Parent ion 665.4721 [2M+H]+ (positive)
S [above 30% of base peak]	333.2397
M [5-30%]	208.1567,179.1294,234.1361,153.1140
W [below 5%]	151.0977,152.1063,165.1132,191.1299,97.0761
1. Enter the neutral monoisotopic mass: 332.2325
2. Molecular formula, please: C17H28N6O
3. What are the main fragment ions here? 333.2397 C17H29N6O+, 208.1567 C10H18N5+, 179.1294 C9H15N4+
4. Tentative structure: CCc1nnc2n1CCN(C1CN(C(=O)NCC3CCCC3)C1)C2
5. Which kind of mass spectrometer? Bruker timsTOF Pro 2
6. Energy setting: 60 eV
7. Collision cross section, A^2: 257.4
